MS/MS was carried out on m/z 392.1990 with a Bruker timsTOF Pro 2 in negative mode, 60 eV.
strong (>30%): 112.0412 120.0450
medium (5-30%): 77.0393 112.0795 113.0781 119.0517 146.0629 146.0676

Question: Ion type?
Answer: [M-H]-
Question: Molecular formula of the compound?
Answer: C23H27N3O3
Question: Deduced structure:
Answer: O=C(CC(NC(=O)c1ccccc1)c1ccccc1)NCCC(=O)N1CCCC1
Question: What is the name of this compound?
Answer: N-[3-oxo-3-(pyrrolidin-1-yl)propyl]-3-phenyl-3-(phenylformamido)propanamide
